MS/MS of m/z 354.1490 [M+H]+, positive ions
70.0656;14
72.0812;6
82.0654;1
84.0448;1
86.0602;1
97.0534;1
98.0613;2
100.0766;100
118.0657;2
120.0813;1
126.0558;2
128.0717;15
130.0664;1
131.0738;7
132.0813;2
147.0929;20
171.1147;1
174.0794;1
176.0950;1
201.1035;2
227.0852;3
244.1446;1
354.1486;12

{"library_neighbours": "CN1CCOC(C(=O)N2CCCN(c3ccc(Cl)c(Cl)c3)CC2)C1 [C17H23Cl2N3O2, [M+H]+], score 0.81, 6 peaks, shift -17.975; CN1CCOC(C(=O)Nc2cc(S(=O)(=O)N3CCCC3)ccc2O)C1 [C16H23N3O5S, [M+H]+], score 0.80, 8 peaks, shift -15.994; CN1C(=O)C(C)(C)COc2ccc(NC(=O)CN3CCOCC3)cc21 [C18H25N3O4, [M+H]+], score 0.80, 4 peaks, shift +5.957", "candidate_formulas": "C16H23N3O4S (+2.3 ppm), C12H23N3O9 (-4.8 ppm), C17H24FN3S2 (+6.1 ppm), C22H18F3N (+7.3 ppm), C12H25ClN5O3P (+9.5 ppm); 66 CHNOPSFCl formulas within 10 ppm", "formula": "C16H23N3O4S", "fragments": "147.0929 C9H11N2+; 128.0717 C6H10NO2+; 100.0766 C5H10NO+", "groups": "amide, tertiary amine, aniline nitrogen, sulfonamide, benzene ring, morpholine", "smiles": "CN1CCOC(C(=O)N2CCN(S(C)(=O)=O)c3ccccc3C2)C1", "instrument": "Bruker timsTOF Pro 2", "collision_energy": "40 eV", "ccs": "174.8"}
